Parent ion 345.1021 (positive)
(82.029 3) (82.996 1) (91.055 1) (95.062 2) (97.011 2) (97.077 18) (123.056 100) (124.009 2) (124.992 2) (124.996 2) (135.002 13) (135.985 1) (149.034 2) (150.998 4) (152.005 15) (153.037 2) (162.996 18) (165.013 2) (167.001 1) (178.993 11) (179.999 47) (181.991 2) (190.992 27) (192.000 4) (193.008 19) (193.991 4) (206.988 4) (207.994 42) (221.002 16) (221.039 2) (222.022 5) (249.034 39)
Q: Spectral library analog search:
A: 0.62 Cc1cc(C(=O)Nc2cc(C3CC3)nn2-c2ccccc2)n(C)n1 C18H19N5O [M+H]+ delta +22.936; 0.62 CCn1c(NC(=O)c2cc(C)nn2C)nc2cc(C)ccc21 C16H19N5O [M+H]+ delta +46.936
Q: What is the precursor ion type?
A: [M+H]+
Q: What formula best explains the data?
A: C16H16N4O3S
Q: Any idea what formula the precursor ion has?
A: C16H17N4O3S+
Q: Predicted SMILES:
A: Cc1cc(C(=O)Nc2nc3cc4c(cc3s2)OCCCO4)n(C)n1
Q: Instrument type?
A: Bruker timsTOF Pro 2
Q: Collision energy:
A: 60 eV
Q: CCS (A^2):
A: 184.6
